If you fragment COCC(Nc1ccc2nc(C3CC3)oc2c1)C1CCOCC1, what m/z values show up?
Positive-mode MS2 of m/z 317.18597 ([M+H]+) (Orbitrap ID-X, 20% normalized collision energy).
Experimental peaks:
strong (>30%): 317.18620 [C18H25N2O3+] 175.08665 [C10H11N2O+] 111.08030 [C7H11O+] 285.15998 [C17H21N2O2+] 187.08662 [C11H11N2O+] 143.10659 [C8H15O2+]
medium (5-30%): 93.06973 [C7H9+] 67.05409 [C5H7+] 81.06972 [C6H9+] 83.08540 [C6H11+] 55.05414 [C4H7+]
weak (<5%): 83.04910 [C5H7O+]
